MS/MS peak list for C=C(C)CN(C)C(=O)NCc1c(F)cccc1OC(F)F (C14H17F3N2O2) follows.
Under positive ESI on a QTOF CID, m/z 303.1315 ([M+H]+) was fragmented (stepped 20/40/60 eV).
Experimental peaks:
large [over 30%]:
86.0970 [C5H12N+] / 127.0364 / 303.1320 [C14H18F3N2O2+]
medium [5 to 30%]:
70.0657 [C4H8N+] / 71.0735 [C4H9N+] / 84.0813 [C5H10N+] / 101.0207 / 112.0766 [C6H10NO+] / 125.0406 / 152.0515 / 175.0374 [C8H6F3O+]
small [up to 5%]:
77.0390 [C6H5+] / 97.0459 / 107.0302 / 109.0456
CCS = 160.9
